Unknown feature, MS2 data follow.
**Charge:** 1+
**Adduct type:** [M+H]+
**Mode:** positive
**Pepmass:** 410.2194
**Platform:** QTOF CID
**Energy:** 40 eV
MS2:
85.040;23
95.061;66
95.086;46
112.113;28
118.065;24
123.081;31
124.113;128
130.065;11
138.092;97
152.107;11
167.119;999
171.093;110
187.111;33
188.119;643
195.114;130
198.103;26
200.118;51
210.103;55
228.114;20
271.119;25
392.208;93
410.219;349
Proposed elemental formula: C22H27N5O3. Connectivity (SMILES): C1CCCC2(CC1)NC(=O)N(CC(=O)Nc1c(C)nn(-c3ccccc3)c1C)C2=O. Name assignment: N-(3,5-dimethyl-1-phenyl-1H-pyrazol-4-yl)-2-{2,4-dioxo-1,3-diazaspiro[4.6]undecan-3-yl}acetamide.
